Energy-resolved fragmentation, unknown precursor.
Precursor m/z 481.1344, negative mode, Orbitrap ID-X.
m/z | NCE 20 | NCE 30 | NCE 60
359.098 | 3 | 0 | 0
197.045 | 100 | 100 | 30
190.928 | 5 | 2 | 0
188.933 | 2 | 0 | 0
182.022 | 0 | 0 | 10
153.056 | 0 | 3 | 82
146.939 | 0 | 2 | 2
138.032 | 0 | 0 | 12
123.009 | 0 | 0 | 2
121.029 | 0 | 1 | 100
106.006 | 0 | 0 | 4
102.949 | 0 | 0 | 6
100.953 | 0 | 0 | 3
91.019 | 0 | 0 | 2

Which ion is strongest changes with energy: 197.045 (C9H9O5-) at the low end, 121.029 (C7H5O2-) at the high end.
Adduct: [M-H]-
Fragments: 197.045 C9H9O5-, 153.056 C8H9O3-, 138.032 C7H6O3-, 121.029 C7H5O2-
Formula: C22H26O12
Class: Hydrolyzable tannins
Smiles: COc1cc(C(=O)OCc2ccc(OC3OC(CO)C(O)C(O)C3O)c(O)c2)cc(OC)c1O
